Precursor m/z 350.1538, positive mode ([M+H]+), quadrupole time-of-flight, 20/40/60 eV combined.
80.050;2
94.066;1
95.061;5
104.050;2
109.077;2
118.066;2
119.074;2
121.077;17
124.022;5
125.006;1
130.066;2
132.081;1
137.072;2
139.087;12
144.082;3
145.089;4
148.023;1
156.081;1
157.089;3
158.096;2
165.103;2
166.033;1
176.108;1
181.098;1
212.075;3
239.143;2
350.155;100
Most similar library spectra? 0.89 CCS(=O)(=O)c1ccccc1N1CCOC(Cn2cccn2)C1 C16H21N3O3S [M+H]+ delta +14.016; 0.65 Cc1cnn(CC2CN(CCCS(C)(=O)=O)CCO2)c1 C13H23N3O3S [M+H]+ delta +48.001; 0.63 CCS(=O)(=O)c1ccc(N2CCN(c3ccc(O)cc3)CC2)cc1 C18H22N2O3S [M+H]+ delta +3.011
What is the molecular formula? C17H23N3O3S
Can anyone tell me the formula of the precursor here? C17H24N3O3S+
Identify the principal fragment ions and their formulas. 145.089 C10H11N+, 139.087 C7H11N2O+, 124.022 C6H6NS+, 121.077 C7H9N2+, 95.061 C5H7N2+
Which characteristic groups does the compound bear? sulfone; aniline nitrogen; benzene ring; morpholine; pyrazole
Structure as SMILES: CCS(=O)(=O)c1ccccc1N1CCOC(Cn2cc(C)cn2)C1
Compound: 4-[2-(ethanesulfonyl)phenyl]-2-[(4-methyl-1H-pyrazol-1-yl)methyl]morpholine
